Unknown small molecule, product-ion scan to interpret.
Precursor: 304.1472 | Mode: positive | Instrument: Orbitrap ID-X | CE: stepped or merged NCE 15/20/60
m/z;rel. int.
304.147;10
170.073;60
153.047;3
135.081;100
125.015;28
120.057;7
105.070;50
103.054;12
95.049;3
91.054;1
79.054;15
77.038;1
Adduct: [M+H]+. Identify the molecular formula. C18H22ClNO. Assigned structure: c1cccc(CCCNC(C)c2cccc(OC)c2)c1Cl. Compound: Tecalcet.
